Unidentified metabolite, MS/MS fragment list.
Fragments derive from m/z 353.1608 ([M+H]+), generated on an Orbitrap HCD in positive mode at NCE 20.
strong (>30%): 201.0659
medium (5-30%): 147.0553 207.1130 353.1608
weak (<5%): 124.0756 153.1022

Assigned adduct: [M+H]+. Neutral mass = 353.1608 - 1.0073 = 352.1535 Da.
Tolerance 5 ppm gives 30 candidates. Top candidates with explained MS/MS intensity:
C19H20N4O3 0.0 ppm, 100%
C14H21ClN8O +2.4 ppm, 100%
C13H21N8O2P +2.9 ppm, 100%
Rather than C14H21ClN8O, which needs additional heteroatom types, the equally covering C19H20N4O3 is selected (0.0 ppm, RDBE 12).
Formulas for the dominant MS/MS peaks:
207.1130 C11H15N2O2+, loss of C8H6N2O
201.0659 C11H9N2O2+, loss of C8H12N2O
153.1022 C8H13N2O+, loss of C11H8N2O2
147.0553 C8H7N2O+, loss of C11H14N2O2
124.0756 C7H10NO+, loss of C12H11N3O2
All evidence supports C19H20N4O3 with the connectivity Cc1cc(C2CCCN2C(=O)CCn2cnc3ccccc3c2=O)no1.
